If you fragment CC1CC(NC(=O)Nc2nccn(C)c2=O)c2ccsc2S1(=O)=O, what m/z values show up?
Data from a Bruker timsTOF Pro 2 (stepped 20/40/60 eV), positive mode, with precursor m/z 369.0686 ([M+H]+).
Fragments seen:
98.0715; 63 | 109.0402; 26 | 126.0665; 999 | 135.0265; 67 | 136.0341; 86 | 137.0415; 54 | 152.0457; 112 | 169.0729; 37 | 201.0036; 24 | 218.0312; 33 | 369.0706; 31
Ion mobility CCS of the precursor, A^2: 184.8
